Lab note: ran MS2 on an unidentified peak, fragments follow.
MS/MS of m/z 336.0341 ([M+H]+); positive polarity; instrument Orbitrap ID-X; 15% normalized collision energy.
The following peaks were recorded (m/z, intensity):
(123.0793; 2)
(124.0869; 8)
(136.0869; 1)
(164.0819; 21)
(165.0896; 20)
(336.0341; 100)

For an [M+H]+ ion, the uncharged species has mass 336.0341 - 1.0073 = 335.0268 Da.
Elemental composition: C14H14BrN3O2, -0.3 ppm, RDBE 9.
Proposed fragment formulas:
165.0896 C8H11N3O+, loss of C6H4BrO
164.0819 C8H10N3O+, loss of C6H5BrO
124.0869 C6H10N3+, loss of C8H5BrO2
Structure: N(C(=O)COc1ccc(Br)cc1)c1nc(C)cc(C)n1 (C14H14BrN3O2).
